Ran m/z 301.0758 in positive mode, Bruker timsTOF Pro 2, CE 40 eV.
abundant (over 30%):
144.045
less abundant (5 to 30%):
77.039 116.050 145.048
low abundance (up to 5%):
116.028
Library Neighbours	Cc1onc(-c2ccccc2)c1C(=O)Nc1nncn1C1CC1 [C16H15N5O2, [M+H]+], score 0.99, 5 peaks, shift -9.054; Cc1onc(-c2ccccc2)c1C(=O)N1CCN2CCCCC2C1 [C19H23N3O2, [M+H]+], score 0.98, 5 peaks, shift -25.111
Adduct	[M+H]+
Formula	C14H12N4O2S
Smiles	Cc1nnc(NC(=O)c2c(-c3ccccc3)noc2C)s1
